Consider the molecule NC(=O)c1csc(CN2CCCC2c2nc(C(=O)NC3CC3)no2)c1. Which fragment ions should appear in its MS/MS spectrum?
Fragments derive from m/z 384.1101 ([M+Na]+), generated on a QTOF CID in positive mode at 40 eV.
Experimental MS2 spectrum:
x=113.006 y=57, x=140.017 y=1000, x=142.014 y=70, x=162.000 y=37, x=209.075 y=163
Collision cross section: 184.4
